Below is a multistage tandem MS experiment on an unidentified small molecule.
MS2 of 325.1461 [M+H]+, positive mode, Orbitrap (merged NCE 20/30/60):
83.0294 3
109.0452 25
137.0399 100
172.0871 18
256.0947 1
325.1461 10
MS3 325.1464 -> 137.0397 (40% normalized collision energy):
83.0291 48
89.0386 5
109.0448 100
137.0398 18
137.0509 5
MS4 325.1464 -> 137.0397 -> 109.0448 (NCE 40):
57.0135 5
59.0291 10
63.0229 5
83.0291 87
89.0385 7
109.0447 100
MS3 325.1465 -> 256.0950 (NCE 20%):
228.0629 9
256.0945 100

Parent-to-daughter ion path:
C18H18FN4O+ -(C10H12N4)-> C8H6FO+ -(CO)-> C7H6F+
- Formula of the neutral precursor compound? C18H17FN4O
- Compound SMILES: Cc1cccc(C(=O)NCCc2cnn(-c3ccccc3)n2)c1F
